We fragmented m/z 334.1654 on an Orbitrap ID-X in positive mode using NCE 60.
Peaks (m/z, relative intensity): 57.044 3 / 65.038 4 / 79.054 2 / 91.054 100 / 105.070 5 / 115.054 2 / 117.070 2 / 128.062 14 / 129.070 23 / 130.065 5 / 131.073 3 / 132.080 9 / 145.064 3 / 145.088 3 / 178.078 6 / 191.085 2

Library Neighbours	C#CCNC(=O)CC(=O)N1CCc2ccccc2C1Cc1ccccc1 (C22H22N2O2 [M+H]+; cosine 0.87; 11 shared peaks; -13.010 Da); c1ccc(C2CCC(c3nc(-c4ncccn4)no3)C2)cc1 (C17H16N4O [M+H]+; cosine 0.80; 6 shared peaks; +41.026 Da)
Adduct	[M+H]+
Formula	C19H19N5O
Fragments	129.070 C10H9+, 128.062 C10H8+, 91.054 C7H7+
Smiles	c1cccc2c1C(Cc1ccccc1)N(C(=O)Cn1cnnn1)CC2
